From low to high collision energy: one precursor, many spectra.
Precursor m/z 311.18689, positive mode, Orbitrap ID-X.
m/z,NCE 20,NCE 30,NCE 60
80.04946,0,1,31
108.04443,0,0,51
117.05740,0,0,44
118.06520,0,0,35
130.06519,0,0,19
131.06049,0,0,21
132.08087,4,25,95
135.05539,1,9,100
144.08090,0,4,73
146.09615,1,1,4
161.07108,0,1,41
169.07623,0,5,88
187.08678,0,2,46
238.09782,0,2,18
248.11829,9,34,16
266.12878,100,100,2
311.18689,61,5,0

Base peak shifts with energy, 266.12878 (C16H16N3O+) first, then 135.05539 (C7H7N2O+) at the top of the ramp.
1. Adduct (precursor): [M+H]+
2. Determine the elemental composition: C18H22N4O
3. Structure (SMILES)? CN(C)C(=O)c1cccnc1N1CCC(c2ccccn2)CC1
